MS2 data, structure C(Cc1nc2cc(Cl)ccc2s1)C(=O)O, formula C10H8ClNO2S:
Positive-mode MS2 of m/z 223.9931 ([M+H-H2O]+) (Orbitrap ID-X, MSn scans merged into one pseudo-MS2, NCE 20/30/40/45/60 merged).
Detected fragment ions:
44.979 28
61.010 4
62.018 14
68.979 7
79.021 5
98.999 7
108.003 33
138.010 5
141.964 5
142.972 28
160.022 4
181.983 63
195.998 98
223.993 100
